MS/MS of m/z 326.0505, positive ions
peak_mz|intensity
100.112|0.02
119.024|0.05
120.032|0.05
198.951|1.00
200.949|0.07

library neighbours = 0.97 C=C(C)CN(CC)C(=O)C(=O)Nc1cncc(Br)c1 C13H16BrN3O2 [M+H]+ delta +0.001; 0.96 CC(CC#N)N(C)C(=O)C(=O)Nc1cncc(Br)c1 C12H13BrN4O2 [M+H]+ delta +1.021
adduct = [M+H]+
formula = C13H16BrN3O2
rdbe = 7
smiles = c1ncc(Br)cc1NC(=O)C(=O)N1C(C)CCC1C
instrument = Bruker timsTOF Pro 2
collision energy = 40 eV
ccs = 174.1
